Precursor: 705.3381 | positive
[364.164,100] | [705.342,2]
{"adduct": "[2M+Na]+", "formula": "C19H23N3O3", "fragments": "364.164 C19H23N3NaO3+", "instrument": "Bruker timsTOF Pro 2", "collision_energy": "20 eV", "ccs": "274.5"}
